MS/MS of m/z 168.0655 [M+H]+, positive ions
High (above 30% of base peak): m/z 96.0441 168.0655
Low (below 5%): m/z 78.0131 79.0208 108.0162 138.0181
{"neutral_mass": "167.0582", "candidate_formulas": "C8H9NO3 (-0.1 ppm), C6H11F2NS (+1.2 ppm)", "formula": "C8H9NO3", "fragments": "96.0441 C5H6NO+", "groups": "carboxylic acid, pyridine", "name": "2-(pyridin-3-yloxy)propanoic acid", "smiles": "CC(Oc1cccnc1)C(=O)O", "instrument": "Orbitrap ID-X", "collision_energy": "NCE 20"}
